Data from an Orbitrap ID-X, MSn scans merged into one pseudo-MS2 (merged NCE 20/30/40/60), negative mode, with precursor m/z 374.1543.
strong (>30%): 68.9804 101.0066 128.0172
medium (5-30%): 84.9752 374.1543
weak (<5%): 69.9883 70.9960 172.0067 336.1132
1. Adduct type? [M-H]-
2. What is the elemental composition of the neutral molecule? C19H25N3O3S
3. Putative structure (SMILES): CCCN(CCC)C(=O)c1ccc(NC(=O)c2scnc2COC)cc1
